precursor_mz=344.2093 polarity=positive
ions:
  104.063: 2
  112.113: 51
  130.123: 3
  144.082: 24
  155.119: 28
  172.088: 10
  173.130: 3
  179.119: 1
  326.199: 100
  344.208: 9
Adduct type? [M+H]+
Which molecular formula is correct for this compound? C18H25N5O2
Formula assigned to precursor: C18H26N5O2+
Propose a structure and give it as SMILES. CC(NC(=O)N1CCCC1C(C)(C)O)c1ccc(-n2ccnn2)cc1
Instrument: Bruker timsTOF Pro 2
Energy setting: 20 eV
